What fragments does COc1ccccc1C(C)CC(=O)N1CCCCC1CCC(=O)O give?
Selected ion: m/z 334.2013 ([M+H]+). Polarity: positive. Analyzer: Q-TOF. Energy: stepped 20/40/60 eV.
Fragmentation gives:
77.0385:0.081 "C6H5+"
79.0542:0.117 "C6H7+"
81.0698:0.026 "C6H9+"
91.0544:0.028 "C7H7+"
95.0856:0.028 "C7H11+"
103.0543:0.103 "C8H7+"
105.0700:0.351 "C8H9+"
120.0570:0.046 "C8H8O+"
121.0641:0.028 "C8H9O+"
122.0966:0.030 "C8H12N+"
135.0808:0.992 "C9H11O+"
138.0913:0.032 "C8H12NO+"
140.1074:1.000 "C8H14NO+"
158.1180:0.687 "C8H16NO2+"
334.2020:0.355 "C19H28NO4+"
